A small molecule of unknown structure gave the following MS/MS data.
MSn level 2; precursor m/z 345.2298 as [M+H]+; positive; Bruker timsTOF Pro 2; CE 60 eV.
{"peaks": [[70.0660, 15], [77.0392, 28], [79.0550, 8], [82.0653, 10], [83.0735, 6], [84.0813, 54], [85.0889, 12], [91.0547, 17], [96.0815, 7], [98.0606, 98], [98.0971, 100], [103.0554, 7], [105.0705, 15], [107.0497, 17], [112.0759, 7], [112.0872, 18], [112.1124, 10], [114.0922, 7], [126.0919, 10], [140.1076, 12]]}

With [M+H]+ as the ion type, we get M = 345.2298 - 1.0073 = 344.2225.
Formula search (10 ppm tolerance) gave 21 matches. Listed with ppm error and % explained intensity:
C16H29FN4O3 +0.4 ppm, 100%
C19H28N4O2 +3.8 ppm, 100%
C12H25FN10O +8.3 ppm, 100%
Tied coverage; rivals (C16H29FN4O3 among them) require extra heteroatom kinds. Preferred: C19H28N4O2, +3.8 ppm, RDBE 8.
Sub-formulas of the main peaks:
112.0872 C5H10N3+, loss of C14H19NO2
107.0497 C7H7O+, loss of C12H22N4O
98.0971 C6H12N+, loss of C13H17N3O2
98.0606 C5H8NO+, loss of C14H21N3O
91.0547 C7H7+, loss of C12H22N4O2
84.0813 C5H10N+, loss of C14H19N3O2
77.0392 C6H5+, loss of C13H24N4O2; phenyl
Fragment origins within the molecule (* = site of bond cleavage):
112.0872 *c1nnc(CC)n1C
107.0497 *COc1ccccc1
77.0392 *c1ccccc1
Answer: 4-[(5-ethyl-4-methyl-4H-1,2,4-triazol-3-yl)methyl]-2,2-dimethyl-6-(phenoxymethyl)morpholine; C19H28N4O2; CCc1nnc(CN2CC(COc3ccccc3)OC(C)(C)C2)n1C
